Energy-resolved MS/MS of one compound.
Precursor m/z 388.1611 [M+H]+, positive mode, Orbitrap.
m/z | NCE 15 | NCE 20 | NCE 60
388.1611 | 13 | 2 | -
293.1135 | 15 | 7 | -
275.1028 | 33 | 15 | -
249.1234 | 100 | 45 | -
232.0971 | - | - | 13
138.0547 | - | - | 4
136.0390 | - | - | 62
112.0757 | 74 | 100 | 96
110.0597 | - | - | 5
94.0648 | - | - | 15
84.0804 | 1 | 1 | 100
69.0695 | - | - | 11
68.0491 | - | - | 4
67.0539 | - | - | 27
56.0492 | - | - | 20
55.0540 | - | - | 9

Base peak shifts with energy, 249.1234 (C13H17N2O3+) first, then 84.0804 (C5H10N+) at the top of the ramp.
Question: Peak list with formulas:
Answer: 275.1028 C14H15N2O4+; 249.1234 C13H17N2O3+; 232.0971 C13H14NO3+; 136.0390 C7H6NO2+; 112.0757 C6H10NO+; 94.0648 C6H8N+; 84.0804 C5H10N+; 69.0695 C5H9+
Question: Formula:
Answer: C18H21N5O5
Question: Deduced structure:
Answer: Cc1noc(CNC(=O)N2CCC(C(=O)Nc3ccc4c(c3)OCO4)CC2)n1
